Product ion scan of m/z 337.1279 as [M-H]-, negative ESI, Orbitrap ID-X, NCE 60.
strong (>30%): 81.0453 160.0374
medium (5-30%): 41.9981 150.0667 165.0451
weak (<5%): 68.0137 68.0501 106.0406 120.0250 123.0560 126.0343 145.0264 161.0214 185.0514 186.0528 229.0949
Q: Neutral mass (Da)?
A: 338.1354
Q: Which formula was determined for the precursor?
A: C16H16F3N4O-
Q: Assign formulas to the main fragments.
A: 160.0374 C7H5F3N-, 150.0667 C7H8N3O-, 81.0453 C4H5N2-, 41.9981 CNO-
Q: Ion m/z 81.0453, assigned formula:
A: C4H5N2-
Q: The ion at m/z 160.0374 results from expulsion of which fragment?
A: C9H11N3O
Q: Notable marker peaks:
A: 41.9981 = cyanate
Q: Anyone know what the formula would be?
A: C16H17F3N4O
Q: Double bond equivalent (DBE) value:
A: 9
Q: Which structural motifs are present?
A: amide, aniline nitrogen, benzene ring, piperazine, imidazole, trifluoromethyl
Q: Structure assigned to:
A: 1-(2-methyl-1H-imidazole-4-carbonyl)-4-[3-(trifluoromethyl)phenyl]piperazine
Q: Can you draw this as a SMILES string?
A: Cc1ncc(C(=O)N2CCN(c3cccc(C(F)(F)F)c3)CC2)[nH]1
